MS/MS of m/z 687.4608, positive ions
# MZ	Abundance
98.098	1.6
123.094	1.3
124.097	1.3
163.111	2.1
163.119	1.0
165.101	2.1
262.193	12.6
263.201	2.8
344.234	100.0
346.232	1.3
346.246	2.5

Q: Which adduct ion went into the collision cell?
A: [2M+H]+
Q: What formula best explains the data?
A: C20H29N3O2
Q: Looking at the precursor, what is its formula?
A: C40H59N6O4+
Q: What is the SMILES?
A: Cc1ccc(C2CCCCCN2C(=O)CCc2c(C)nn(C)c2C)o1
Q: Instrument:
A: Bruker timsTOF Pro 2
Q: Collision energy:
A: 40 eV
Q: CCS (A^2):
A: 267.7
